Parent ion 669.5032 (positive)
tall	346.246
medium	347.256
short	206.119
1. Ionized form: [2M+Na]+
2. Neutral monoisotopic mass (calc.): 323.2573
3. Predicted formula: C18H33N3O2
4. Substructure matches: tertiary amine, urea, piperidine
5. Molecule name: 1-[2-(cycloheptyloxy)ethyl]-3-(1-cyclopropylpiperidin-4-yl)urea
6. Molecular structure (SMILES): O=C(NCCOC1CCCCCC1)NC1CCN(C2CC2)CC1
7. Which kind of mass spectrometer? Bruker timsTOF Pro 2
8. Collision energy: 40 eV
9. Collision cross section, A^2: 273.9
